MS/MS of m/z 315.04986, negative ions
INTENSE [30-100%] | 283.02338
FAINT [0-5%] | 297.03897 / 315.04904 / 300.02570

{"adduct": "[M-H]-", "formula": "C16H12O7", "fragments": "297.03897 C16H9O6-, 283.02338 C15H7O6-", "class": "Anthraquinones", "smiles": "COCc1c(O)cc2c(c1O)C(=O)c1c(O)cc(O)cc1C2=O", "name": "1,3,6,8-tetrahydroxy-2-(methoxymethyl)anthracene-9,10-dione", "instrument": "Orbitrap ID-X", "collision_energy": "NCE 30%"}
